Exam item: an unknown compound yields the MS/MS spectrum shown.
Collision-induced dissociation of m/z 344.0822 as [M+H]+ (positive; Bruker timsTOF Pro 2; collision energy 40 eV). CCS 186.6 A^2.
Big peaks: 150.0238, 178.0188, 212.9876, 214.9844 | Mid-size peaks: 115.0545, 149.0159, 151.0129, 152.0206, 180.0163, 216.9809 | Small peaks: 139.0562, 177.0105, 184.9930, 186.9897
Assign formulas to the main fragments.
212.9876 C10H7Cl2O+; 150.0238 C9H7Cl+; 149.0159 C9H6Cl+
What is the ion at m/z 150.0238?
C9H7Cl+
Give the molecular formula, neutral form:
C16H19Cl2NO3
Which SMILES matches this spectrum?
N(CC1=Cc2cc(Cl)cc(Cl)c2OC1)CC1(O)CCOCC1
